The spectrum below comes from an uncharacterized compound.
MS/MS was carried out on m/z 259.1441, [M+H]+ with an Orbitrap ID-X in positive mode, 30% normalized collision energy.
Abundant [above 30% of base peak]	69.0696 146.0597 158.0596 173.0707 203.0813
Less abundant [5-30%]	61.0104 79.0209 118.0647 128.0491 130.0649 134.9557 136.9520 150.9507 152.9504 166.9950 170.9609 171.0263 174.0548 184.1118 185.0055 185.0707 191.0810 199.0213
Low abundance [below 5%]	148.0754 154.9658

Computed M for [M+H]+: 259.1441 - 1.0073 = 258.1368
Tolerance 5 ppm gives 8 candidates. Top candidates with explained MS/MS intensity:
C15H18N2O2 0.0 ppm, 75%
C6H20FN6O2P -0.4 ppm, 75%
C7H20ClFN6O -1.1 ppm, 33%
C8H18N8S -2.7 ppm, 22%
C10H19ClN6 +3.3 ppm, 31%
Equal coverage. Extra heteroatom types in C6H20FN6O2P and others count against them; C15H18N2O2 stands (0.0 ppm, RDBE 8).
Top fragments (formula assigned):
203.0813 C11H11N2O2+, loss of C4H8
173.0707 C10H9N2O+, loss of C5H10O
158.0596 C10H8NO+, loss of C5H11NO
146.0597 C9H8NO+, loss of C6H11NO
69.0696 C5H9+, loss of C10H10N2O2
The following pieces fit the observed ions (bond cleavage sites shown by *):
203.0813 *CNC(=O)C1CC(c2ccccc2)=NO1
146.0597 *C1CC(c2ccccc2)=NO1
69.0696 *CCC(=C)C
Everything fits C=C(C)CCNC(=O)C1CC(c2ccccc2)=NO1, a C15H18N2O2 molecule.
